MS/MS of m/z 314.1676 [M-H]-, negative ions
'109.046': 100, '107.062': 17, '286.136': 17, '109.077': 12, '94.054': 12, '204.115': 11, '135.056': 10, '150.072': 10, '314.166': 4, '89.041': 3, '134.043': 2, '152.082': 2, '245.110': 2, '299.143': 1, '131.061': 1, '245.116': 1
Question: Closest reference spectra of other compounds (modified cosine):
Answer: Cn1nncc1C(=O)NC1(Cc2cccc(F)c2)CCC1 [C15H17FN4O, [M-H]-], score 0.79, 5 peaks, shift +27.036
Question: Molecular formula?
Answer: C18H22FN3O
Question: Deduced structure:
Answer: Cc1n[nH]c(C)c1CC(=O)NC1(Cc2cccc(F)c2)CCC1
Question: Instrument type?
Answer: Bruker timsTOF Pro 2
Question: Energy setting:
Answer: 40 eV
Question: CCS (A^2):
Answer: 172.2
